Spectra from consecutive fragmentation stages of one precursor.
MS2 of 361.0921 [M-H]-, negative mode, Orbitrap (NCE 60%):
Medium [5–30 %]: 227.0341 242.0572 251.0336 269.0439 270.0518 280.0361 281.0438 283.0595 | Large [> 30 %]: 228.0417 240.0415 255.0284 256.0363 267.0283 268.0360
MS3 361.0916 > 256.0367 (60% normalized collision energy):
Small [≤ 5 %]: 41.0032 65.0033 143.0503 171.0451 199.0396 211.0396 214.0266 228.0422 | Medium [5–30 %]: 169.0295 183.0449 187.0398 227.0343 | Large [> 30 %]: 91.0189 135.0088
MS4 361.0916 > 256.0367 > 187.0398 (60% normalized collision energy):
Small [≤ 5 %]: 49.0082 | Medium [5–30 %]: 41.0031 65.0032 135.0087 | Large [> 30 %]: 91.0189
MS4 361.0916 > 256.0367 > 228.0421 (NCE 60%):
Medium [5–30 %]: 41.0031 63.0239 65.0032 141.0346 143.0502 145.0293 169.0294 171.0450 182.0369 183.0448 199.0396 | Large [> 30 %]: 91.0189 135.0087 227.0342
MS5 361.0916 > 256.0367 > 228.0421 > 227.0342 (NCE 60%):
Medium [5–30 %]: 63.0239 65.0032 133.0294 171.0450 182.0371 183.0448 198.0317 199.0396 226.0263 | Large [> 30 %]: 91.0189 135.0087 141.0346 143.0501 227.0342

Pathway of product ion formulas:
C18H17O8- -(C4H9O3)-> C14H8O5- -(CO)-> C13H8O4- -(H)-> C13H7O4-
formula: C18H18O8
name: Secosterigmatocystin
smiles: COc1cc(O)c(C(CO)C(O)CO)c2oc3cccc(O)c3c(=O)c12
reported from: Bipolaris sorokiniana, Aspergillus nidulans
